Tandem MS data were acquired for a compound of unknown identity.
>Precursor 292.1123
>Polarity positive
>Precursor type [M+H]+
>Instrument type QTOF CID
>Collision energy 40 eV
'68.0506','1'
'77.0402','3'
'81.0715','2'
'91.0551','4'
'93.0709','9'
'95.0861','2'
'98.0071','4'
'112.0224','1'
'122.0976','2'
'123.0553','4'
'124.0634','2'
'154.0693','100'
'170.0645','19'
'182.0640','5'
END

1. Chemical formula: C14H17N3O2S
2. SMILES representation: O=c1sc2c(n1Cc1nc(C3CC3)no1)CCCCC2
